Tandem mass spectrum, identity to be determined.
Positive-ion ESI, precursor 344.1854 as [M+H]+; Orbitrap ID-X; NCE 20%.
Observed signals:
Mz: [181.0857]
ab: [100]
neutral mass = 343.1784
precursor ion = C20H26NO4+
fragments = 181.0857 C10H13O3+
formula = C20H25NO4
rdbe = 9
groups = methoxy; secondary amine; benzene ring
smiles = COc1cc(OC)c(OC)cc1CNCC1OCCc2ccccc21
